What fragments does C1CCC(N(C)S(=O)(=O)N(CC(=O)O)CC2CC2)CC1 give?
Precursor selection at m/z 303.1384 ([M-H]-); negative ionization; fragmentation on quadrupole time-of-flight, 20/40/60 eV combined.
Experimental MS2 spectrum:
63.964 [19], 64.971 [17], 176.075 [90], 245.134 [11], 303.139 [100]
Ion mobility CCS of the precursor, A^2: 170.6
